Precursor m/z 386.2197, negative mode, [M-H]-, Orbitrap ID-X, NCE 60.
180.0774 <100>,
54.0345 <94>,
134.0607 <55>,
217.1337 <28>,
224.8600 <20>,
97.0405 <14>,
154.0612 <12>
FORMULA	C20H29N5O3
RDBE	9
SMILES	COc1ccccc1N1CCN(CCCNc2cc(=O)n(C)c(=O)n2C)CC1
NAME	urapidil
